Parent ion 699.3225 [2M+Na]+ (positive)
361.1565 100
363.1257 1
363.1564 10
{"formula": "C17H26N2O3S", "instrument": "Bruker timsTOF Pro 2", "collision_energy": "60 eV", "ccs": "255.3"}
